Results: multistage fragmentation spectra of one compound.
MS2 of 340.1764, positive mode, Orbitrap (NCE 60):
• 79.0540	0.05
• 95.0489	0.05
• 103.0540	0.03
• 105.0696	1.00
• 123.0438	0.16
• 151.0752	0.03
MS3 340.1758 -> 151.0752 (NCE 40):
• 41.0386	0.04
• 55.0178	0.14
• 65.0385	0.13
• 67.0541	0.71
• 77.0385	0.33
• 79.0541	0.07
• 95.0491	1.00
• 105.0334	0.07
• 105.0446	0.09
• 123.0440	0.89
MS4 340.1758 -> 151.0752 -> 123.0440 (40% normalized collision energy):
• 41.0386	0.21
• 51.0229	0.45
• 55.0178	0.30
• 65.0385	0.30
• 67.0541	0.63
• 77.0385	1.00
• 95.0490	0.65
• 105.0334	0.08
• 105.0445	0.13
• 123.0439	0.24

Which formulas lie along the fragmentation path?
C18H22N5O2+ -(C9H11N5)-> C9H11O2+ -(C2H4)-> C7H7O2+
Q: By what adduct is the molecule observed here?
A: [M+H]+
Q: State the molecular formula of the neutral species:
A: C18H21N5O2
Q: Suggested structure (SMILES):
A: c1cc(CNc2nn[nH]n2)c(OCc2ccc(C)cc2)c(OCC)c1
